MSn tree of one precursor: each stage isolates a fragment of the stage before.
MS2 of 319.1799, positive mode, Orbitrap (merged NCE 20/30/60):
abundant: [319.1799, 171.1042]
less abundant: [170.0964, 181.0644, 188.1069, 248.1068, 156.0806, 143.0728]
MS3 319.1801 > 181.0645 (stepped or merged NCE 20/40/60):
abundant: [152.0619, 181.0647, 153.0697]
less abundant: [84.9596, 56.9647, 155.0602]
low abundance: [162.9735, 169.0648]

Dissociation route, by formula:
C21H23N2O+ -(C8H14N2)-> C13H9O+
Question: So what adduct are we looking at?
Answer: [M+H]+
Question: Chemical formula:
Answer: C21H22N2O
Question: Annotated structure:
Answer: CCc1nc2ccccc2c(C(=O)Nc2c(C)cccc2C)c1C
Question: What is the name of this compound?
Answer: N-(2,6-dimethylphenyl)-2-ethyl-3-methylquinoline-4-carboxamide
